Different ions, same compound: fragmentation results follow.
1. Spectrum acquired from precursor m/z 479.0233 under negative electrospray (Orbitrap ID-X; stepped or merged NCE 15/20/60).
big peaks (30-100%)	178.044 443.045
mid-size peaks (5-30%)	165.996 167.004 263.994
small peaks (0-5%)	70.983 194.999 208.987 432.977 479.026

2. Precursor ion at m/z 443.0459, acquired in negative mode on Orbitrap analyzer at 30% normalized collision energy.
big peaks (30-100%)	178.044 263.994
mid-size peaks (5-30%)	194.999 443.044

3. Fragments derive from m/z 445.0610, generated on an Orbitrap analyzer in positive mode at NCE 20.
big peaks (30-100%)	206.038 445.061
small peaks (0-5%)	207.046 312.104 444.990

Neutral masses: 444.0539 from 479.0233 as [M+Cl]-; 444.0532 from 443.0459 as [M-H]-; 444.0537 from 445.0610 as [M+H]+.
1. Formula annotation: C17H15F3N4O3S2
2. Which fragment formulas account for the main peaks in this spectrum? from the [M-H]- precursor, 178.044 C8H8N3S-
3. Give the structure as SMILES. O=C(NCc1ccc(S(=O)(=O)C(F)(F)F)cc1)c1sc2nnc(C)c(C)c2c1N
